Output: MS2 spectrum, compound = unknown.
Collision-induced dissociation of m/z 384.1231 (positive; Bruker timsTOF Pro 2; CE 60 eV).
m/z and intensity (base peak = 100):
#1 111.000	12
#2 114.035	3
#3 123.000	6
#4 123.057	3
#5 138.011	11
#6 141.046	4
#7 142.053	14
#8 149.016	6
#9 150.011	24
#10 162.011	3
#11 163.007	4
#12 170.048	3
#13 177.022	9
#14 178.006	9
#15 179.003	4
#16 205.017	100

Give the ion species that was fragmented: [M+H]+
What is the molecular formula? C19H18ClN5O2
SMILES: CCn1cnc2c(c1=O)CCN(C(=O)c1cnn(-c3cccc(Cl)c3)c1)C2
